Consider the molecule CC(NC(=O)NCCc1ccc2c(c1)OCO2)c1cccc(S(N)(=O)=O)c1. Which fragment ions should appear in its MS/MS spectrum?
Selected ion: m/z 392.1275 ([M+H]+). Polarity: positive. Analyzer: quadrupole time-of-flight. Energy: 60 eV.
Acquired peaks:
**large** 149.0603 [C9H9O2+], 119.0495 [C8H7O+], 91.0543 [C7H7+]
**medium** 104.0620 [C8H8+], 103.0544 [C8H7+], 77.0385 [C6H5+]
**small** 184.0415 [C8H10NO2S+], 178.0783, 165.0699, 148.0512, 147.0443 [C9H7O2+], 131.0496 [C9H7O+], 120.0814 [C8H10N+], 79.9798 [H2NO2S+], 65.0382 [C5H5+]
